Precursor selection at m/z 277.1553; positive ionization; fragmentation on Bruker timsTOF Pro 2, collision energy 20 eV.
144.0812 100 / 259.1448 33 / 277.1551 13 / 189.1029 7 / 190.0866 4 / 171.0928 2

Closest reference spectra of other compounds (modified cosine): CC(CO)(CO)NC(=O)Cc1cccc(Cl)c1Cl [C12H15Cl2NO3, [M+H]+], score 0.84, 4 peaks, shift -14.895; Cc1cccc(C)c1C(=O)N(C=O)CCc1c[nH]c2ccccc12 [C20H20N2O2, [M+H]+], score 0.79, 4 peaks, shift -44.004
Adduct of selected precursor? [M+H]+
Exact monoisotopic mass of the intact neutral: 276.1474
Molecular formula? C15H20N2O3
Proposed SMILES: Cc1cn(CC(=O)NC(C)(CO)CO)c2ccccc12
